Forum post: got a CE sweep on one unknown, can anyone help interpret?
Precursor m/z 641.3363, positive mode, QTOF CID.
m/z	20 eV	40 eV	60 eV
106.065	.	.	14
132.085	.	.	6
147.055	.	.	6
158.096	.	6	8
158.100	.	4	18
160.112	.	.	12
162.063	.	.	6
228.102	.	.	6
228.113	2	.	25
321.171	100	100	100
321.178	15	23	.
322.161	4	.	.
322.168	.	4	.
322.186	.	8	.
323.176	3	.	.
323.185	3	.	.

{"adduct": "[2M+H]+", "fragments": "321.171 C19H21N4O+; 228.113 C13H14N3O+; 160.112 C11H14N+; 106.065 C7H8N+", "formula": "C19H20N4O", "smiles": "O=c1[nH]c(NCC2CCN(c3ccccc3)C2)nc2ccccc12"}
